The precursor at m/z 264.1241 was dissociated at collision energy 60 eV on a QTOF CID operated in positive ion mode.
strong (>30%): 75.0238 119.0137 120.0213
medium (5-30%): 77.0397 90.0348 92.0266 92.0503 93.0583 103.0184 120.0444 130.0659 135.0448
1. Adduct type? [M+H]+
2. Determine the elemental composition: C14H17NO4
3. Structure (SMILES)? COC(=O)c1cccc(NC(=O)C2CCOCC2)c1
4. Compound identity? methyl 3-(oxane-4-amido)benzoate
